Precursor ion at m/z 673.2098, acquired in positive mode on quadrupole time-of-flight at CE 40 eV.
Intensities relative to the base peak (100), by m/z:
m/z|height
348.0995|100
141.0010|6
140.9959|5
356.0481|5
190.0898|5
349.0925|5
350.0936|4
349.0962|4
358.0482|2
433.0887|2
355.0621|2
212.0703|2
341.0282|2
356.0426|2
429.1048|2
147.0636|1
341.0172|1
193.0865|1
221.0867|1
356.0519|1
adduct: [2M+Na]+
neutral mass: 325.1096
formula: C14H19N3O4S
precursor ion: C28H38N6NaO8S2+
fragments: 190.0898 C8H16NO2S+, 141.0010 C6H5O2S+
smiles: c1(CN(CCC)C2CCS(=O)(=O)C2)nc(-c2ccoc2)no1
name: 3-({[3-(furan-3-yl)-1,2,4-oxadiazol-5-yl]methyl}(propyl)amino)-1lambda6-thiolane-1,1-dione
